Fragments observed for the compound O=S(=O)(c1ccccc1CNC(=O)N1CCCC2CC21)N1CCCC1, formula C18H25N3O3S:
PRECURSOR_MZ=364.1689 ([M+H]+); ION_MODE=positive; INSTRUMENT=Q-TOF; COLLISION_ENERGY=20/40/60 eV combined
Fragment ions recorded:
**Large** 98.097	293.096
**Medium** 91.054	81.070	124.076	224.075	79.054	267.080	364.169	70.065
**Small** 155.017	295.094	77.039	132.045	96.081	109.011
CCS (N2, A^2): 182.4
